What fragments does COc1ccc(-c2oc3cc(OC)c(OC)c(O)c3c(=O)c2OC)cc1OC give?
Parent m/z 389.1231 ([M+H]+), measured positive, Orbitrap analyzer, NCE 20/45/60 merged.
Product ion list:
mz:285.0758 int:5 | mz:297.0757 int:5 | mz:313.0708 int:13 | mz:316.0575 int:4 | mz:325.0707 int:7 | mz:331.0811 int:21 | mz:341.0654 int:5 | mz:355.0808 int:3 | mz:356.0889 int:12 | mz:359.0761 int:12 | mz:373.0918 int:13 | mz:389.1227 int:100
